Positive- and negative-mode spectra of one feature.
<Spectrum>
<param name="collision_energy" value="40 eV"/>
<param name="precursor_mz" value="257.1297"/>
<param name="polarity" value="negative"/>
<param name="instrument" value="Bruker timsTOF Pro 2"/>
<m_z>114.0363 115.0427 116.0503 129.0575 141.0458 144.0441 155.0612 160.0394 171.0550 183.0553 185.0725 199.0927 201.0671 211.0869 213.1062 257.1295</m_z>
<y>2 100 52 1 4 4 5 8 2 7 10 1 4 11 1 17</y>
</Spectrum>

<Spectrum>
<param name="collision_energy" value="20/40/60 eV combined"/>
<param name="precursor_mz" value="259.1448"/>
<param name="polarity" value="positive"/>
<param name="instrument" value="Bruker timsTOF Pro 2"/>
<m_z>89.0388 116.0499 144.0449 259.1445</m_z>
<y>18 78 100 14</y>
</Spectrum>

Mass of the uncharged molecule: 258.1370 from 257.1297 as [M-H]-, 258.1375 from 259.1448 as [M+H]+.
Formula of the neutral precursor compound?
C15H18N2O2
Major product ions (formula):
from the [M+H]+ precursor, 144.0449 C9H6NO+, 116.0499 C8H6N+
What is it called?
4-(2,3-dimethylmorpholine-4-carbonyl)-1H-indole
Output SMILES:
CC1OCCN(C(=O)c2cccc3[nH]ccc23)C1C
